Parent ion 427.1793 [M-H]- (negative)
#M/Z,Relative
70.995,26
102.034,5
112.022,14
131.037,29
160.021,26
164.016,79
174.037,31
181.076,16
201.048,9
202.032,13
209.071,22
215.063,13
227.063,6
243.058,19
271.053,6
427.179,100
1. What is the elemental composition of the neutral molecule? C22H28N4O3S
2. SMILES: CCN(CC)CCCN1C(=O)C(O)=C(C(=O)c2sc(C)nc2C)C1c1ccncc1
3. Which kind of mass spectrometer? Orbitrap ID-X
4. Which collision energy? merged NCE 20/45/60
